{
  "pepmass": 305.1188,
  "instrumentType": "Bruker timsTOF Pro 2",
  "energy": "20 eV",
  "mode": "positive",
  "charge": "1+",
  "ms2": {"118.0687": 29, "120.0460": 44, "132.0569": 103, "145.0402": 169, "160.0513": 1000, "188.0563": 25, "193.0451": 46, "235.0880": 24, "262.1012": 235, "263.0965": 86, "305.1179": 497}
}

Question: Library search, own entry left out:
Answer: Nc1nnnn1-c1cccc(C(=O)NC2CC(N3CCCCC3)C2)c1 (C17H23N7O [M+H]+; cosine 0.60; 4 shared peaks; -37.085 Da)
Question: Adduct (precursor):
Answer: [M+H]+
Question: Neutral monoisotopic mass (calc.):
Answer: 304.1106
Question: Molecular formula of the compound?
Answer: C13H16N6OS
Question: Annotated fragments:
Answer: 120.0460 C7H6NO+
Question: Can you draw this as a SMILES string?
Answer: Nc1nnnn1-c1cccc(C(=O)N2CCCSCC2)c1
